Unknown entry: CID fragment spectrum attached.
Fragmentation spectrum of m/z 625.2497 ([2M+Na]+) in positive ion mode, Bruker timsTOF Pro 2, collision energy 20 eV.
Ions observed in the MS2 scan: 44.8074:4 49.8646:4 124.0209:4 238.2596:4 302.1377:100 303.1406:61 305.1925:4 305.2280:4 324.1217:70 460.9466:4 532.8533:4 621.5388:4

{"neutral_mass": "301.1314", "formula": "C17H19NO4", "rdbe": "9", "groups": "carboxylic acid, tertiary amine, benzene ring, pyrrolidine, furan", "smiles": "Cc1ccc2oc(CN3CC4COCC4(C(=O)O)C3)cc2c1"}
